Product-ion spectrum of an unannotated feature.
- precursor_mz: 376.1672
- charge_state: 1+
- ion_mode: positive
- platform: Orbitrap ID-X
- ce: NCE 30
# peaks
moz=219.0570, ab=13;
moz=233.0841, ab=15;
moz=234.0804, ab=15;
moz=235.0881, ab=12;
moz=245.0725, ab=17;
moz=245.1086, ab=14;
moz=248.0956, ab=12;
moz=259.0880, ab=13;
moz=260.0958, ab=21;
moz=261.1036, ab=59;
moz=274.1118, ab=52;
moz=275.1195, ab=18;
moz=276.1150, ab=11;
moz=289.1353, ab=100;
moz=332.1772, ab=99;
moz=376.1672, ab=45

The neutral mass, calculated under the [M+H]+ assumption, is 376.1672 - 1.0073 = 375.1599 Da.
For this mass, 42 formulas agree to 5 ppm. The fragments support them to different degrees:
C20H26NO4P -0.1 ppm, 97%
C21H26ClNO3 -0.5 ppm, 97%
C19H22FN3O4 +1.3 ppm, 97%
C19H22FN3O4 and C20H26NO4P tie on the fragments. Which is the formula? C19H22FN3O4 (+1.3 ppm, RDBE 10).
Going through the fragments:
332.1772 C18H23FN3O2+, loss of carbon dioxide (CO2)
289.1353 C16H18FN2O2+, loss of C3H5NO2
274.1118 C15H15FN2O2+, loss of C4H8NO2
261.1036 C14H14FN2O2+, loss of C5H9NO2
260.0958 C14H13FN2O2+, loss of C5H10NO2
Substructure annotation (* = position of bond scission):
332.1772 *c1cn(C2CC2)c2c(OC)c(N3CCNC(C)C3)c(F)cc2c1=O
Best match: Gatifloxacin (C19H22FN3O4), SMILES COc1c(N2CCNC(C)C2)c(F)cc2c(=O)c(C(=O)O)cn(C3CC3)c12
